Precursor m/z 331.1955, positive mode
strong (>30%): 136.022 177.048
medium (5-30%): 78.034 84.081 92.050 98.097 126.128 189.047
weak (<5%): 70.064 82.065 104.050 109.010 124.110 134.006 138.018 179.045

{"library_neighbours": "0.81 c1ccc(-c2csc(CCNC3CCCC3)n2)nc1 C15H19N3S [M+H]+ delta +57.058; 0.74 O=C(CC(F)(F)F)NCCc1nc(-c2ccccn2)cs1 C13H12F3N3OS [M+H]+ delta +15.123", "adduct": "[M+H]+", "neutral_mass": "330.1878", "formula": "C18H26N4S", "fragments": "189.047 C10H9N2S+; 177.048 C9H9N2S+; 136.022 C7H6NS+; 126.128 C8H16N+; 98.097 C6H12N+; 92.050 C6H6N+; 84.081 C5H10N+; 78.034 C5H4N+", "diagnostic_ions": "84.081 = tetrahydropyridinium (piperidine type)", "groups": "secondary amine; tertiary amine; pyridine; piperidine; thiazole", "smiles": "CC(C)N1CCC(NCCc2nc(-c3ccccn3)cs2)CC1", "instrument": "Bruker timsTOF Pro 2", "collision_energy": "60 eV", "ccs": "172.0"}
